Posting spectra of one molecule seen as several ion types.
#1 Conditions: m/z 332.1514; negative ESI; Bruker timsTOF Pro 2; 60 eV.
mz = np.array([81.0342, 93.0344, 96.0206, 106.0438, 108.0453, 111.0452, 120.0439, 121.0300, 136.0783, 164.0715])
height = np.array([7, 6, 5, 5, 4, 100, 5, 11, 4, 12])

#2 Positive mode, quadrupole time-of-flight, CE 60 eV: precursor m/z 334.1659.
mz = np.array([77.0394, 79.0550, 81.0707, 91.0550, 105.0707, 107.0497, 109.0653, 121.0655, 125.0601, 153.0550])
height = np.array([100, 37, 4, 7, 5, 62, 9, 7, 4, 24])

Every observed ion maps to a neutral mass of 333.1587 from 332.1514 as [M-H]-, 333.1586 from 334.1659 as [M+H]+.
{"formula": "C18H23NO5", "fragments": "from the [M-H]- precursor, 164.0715 C9H10NO2-, 121.0300 C7H5O2-, 111.0452 C6H7O2-, 93.0344 C6H5O-, 81.0342 C5H5O-", "smiles": "COCc1ccc(C2CCCN2C(C)c2cc(C)c(C(=O)O)o2)o1"}
